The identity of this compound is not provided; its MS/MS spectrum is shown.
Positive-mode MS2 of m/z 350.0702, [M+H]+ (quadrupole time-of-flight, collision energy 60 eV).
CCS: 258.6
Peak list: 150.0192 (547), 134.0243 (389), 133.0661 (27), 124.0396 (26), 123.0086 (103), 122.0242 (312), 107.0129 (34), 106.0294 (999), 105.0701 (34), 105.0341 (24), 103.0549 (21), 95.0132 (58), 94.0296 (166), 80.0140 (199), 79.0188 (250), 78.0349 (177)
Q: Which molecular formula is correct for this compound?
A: C16H15NO6S
Q: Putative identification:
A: 4-(3,4-dihydro-2H-1-benzopyran-6-sulfonamido)-2-hydroxybenzoic acid
Q: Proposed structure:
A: O=C(O)c1ccc(NS(=O)(=O)c2ccc3c(c2)CCCO3)cc1O
